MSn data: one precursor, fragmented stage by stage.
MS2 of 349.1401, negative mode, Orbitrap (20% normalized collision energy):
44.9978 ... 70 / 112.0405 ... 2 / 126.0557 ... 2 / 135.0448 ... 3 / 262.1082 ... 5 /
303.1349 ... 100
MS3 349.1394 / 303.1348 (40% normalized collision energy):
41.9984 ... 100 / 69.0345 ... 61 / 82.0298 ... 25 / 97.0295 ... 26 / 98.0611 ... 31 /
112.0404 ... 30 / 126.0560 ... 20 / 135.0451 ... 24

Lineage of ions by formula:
C17H21N2O6-, minus CH2O2 gives C16H19N2O4-
Which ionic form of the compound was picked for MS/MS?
[M+HCOO]-
What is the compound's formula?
C16H20N2O4
Putative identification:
2-(3,5-dimethyl-1,2-oxazol-4-yl)-N-[(4-hydroxy-4,5,6,7-tetrahydro-1-benzofuran-4-yl)methyl]acetamide
What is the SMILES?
Cc1noc(C)c1CC(=O)NCC1(O)CCCc2occc21
